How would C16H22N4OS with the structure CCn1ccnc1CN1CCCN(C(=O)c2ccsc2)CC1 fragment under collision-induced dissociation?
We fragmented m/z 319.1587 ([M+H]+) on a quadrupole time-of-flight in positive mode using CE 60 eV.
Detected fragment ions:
m/z;Int.;Annotation
81.046;38.5;C4H5N2+
82.996;5.9;C4H3S+
109.077;37.6;C6H9N2+
110.991;100.0;C5H3OS+
136.022;2.6;C7H6NS+
137.007;3.3;C7H5OS+
152.017;2.2;C7H6NOS+
168.048;2.2;C8H10NOS+
180.049;28.3;C9H10NOS+
CCS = 173.0
